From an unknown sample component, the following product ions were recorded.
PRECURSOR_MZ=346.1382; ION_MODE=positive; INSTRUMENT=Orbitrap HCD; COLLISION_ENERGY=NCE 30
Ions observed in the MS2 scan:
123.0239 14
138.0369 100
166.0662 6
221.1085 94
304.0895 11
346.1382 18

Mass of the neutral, [M+H]+ basis: 346.1382 - 1.0073 = 345.1309 Da
formula_candidates=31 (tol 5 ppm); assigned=C18H20FN3OS; error=-0.5 ppm; rdbe=10
Fragment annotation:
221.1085 C12H14FN2O+, loss of C6H7NS
166.0662 C9H9FNO+, loss of C9H12N2S
138.0369 C7H8NS+, loss of C11H13FN2O
123.0239 C7H4FO+, loss of C11H17N3S
Putative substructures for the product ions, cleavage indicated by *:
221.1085 *CN1CCN(C(=O)c2ccc(F)cc2)CC1
138.0369 *Cc1nc(C2CC2)cs1
123.0239 *C(=O)c1ccc(F)cc1
Structure: O=C(c1ccc(F)cc1)N1CCN(Cc2nc(C3CC3)cs2)CC1 (C18H20FN3OS).
